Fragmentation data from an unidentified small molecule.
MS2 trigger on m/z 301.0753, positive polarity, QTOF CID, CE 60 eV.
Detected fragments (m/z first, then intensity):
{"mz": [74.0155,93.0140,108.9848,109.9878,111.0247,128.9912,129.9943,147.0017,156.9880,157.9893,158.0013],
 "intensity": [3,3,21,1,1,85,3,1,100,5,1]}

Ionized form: [M+H]+
Deduce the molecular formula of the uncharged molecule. C13H14ClFN2O3
Structure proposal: NC(=O)C1(O)CCCN(C(=O)c2ccc(Cl)cc2F)C1
